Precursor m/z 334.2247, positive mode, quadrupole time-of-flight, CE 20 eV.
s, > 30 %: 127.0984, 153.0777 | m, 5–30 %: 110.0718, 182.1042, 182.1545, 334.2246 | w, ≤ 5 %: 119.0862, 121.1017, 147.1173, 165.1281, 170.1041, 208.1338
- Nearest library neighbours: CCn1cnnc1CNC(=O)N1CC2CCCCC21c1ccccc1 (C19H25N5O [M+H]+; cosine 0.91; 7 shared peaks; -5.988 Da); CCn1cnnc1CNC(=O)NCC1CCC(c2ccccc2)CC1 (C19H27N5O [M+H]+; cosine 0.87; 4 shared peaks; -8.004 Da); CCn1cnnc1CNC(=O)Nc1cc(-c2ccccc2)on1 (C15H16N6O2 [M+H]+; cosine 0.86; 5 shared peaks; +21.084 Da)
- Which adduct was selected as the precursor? [M+H]+
- Empirical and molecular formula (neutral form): C17H27N5O2
- Top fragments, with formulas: 182.1545 C11H20NO+, 182.1042 C7H12N5O+, 153.0777 C6H9N4O+, 127.0984 C5H11N4+, 110.0718 C5H8N3+
- Can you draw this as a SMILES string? CCc1nc(CNC(=O)N2CC3(CCC3)C2C2CCOCC2)n[nH]1
